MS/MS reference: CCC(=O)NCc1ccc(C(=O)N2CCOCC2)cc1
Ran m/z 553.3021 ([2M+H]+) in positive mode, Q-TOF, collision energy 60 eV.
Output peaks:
strong (>30%): 190.0873 [C11H12NO2+]
medium (5-30%): 91.0537 [C7H7+] 204.1008 [C12H14NO2+]
weak (<5%): 134.0626 161.0601 [C10H9O2+]
CCS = 226.2
